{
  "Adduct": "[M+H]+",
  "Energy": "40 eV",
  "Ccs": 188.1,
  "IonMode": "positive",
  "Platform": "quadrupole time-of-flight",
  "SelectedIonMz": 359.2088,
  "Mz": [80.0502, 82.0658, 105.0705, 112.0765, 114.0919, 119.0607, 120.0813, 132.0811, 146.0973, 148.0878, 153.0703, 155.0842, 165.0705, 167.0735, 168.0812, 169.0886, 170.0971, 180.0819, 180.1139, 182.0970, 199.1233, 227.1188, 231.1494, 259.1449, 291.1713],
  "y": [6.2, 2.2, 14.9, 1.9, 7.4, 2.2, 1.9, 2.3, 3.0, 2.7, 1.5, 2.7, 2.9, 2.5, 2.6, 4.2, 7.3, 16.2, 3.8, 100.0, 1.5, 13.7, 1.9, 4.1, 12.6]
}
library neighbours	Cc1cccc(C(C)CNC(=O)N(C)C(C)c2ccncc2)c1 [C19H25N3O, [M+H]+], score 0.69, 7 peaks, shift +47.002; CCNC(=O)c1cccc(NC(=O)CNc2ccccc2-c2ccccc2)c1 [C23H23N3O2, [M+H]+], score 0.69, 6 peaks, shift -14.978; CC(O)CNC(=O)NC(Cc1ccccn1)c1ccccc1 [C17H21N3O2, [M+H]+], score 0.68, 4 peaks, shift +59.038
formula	C19H26N4O3
fragments	291.1713 C16H23N2O3+, 227.1188 C14H15N2O+, 105.0705 C8H9+
rdbe	9
smiles	c1cnc(C2CC(OC)CN2CC(=O)NCc2ccccc2COC)[nH]1
